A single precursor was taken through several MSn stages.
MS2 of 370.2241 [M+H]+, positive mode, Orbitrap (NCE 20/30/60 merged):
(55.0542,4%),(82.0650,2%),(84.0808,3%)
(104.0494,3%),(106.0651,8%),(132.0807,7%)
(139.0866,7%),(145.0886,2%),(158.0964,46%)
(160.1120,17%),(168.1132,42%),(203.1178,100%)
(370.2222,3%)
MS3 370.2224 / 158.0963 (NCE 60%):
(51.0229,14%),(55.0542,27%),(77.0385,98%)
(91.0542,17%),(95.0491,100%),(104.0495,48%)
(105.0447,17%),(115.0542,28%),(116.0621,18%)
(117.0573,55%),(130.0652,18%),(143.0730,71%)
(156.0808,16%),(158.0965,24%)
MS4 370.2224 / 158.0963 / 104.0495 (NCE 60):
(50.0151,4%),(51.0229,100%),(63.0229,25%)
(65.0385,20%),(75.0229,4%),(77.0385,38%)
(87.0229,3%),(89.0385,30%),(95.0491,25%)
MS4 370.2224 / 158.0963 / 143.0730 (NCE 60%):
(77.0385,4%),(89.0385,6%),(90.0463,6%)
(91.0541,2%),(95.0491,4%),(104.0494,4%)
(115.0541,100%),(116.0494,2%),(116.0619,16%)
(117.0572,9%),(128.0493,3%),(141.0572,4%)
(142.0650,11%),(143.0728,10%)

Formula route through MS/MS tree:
C20H28N5O2+, minus C9H16N4O2 gives C11H12N+, minus C4H6 gives C7H6N+
C20H28N5O2+, minus C9H16N4O2 gives C11H12N+, minus CH3 gives C10H9N+
{"formula": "C20H27N5O2", "smiles": "c1ccccc1N1CCC(CNC(=O)N2CCCC(c3nc(C)no3)C2)C1"}
